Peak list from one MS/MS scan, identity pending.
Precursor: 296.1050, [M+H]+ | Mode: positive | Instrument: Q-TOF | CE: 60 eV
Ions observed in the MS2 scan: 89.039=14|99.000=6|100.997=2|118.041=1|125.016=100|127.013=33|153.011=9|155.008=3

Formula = C15H18ClNO3
Smiles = CCC1(CNC(=O)C2COc3ccc(Cl)cc32)COC1
Name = 5-chloro-N-[(3-ethyloxetan-3-yl)methyl]-2,3-dihydro-1-benzofuran-3-carboxamide
